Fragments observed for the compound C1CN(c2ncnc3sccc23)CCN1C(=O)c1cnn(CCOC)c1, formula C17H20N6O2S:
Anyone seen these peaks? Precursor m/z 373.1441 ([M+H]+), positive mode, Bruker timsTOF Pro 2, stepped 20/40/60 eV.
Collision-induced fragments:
strong (>30%): 153.0663 [C7H9N2O2+] 373.1454 [C17H21N6O2S+]
medium (5-30%): 95.0246 [C4H3N2O+] 222.1244 [C11H16N3O2+]
weak (<5%): 164.0822 [C8H10N3O+] 109.0402 [C5H5N2O+] 178.0439 [C8H8N3S+]
CCS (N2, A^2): 172.5
